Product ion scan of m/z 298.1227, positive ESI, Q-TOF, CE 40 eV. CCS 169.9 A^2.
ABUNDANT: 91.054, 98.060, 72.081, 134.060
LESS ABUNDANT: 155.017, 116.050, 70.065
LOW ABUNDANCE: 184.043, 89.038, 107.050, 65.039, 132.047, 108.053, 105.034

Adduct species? [M+H]+
Which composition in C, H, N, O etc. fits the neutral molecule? C13H19N3O3S
Propose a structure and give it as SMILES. CNS(=O)(=O)c1cccc(CNC(=O)N2CCCC2)c1
